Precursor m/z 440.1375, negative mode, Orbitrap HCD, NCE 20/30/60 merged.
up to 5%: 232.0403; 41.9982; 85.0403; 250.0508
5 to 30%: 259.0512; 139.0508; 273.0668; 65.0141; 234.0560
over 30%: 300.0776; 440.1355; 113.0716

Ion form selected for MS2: [M-H]-. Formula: C19H22F3N5O2S. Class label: Amino acids, peptides, and analogues. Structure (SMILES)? Cc1nc(NC(=O)N2CCCC2C(N)=O)sc1-c1ccnc(C(C)(C)C(F)(F)F)c1. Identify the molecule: alpelisib.
